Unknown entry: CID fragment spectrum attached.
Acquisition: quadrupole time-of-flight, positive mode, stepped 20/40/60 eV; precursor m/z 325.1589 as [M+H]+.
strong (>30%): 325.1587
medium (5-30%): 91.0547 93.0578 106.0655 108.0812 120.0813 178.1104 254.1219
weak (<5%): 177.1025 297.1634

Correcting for [M+H]+, the parent compound comes out at 325.1589 - 1.0073 = 324.1516 Da.
Elemental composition C16H24N2O3S (+2.7 ppm, RDBE 6), picked from 39 formulas within 10 ppm.
Main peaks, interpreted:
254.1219 C13H20NO2S+, loss of C3H5NO
178.1104 C10H14N2O+, loss of C6H11O2S
120.0813 C8H10N+, loss of C8H15NO3S
108.0812 C7H10N+, loss of C9H15NO3S
106.0655 C7H8N+, loss of C9H17NO3S
93.0578 C6H7N+, loss of C10H18NO3S
91.0547 C7H7+, loss of C9H18N2O3S; benzyl/tropylium
Substructures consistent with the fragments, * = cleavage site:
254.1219 *Nc1cccc(CS(=O)(=O)C2CCCCC2)c1
178.1104 *Cc1cccc(NC(=O)CNC)c1
108.0812 *Cc1cccc(N*)c1
106.0655 *Cc1cccc(N*)c1
Compound: O=C(CNC)Nc1cccc(CS(=O)(=O)C2CCCCC2)c1; Formula: C16H24N2O3S
